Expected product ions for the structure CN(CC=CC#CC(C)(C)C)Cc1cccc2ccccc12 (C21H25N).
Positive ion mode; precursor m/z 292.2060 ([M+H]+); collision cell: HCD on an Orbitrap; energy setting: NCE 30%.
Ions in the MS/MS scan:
strong (>30%): 141.069 [C11H9+]
medium (5-30%): 93.069 [C7H9+]
weak (<5%): 105.069 [C8H9+]
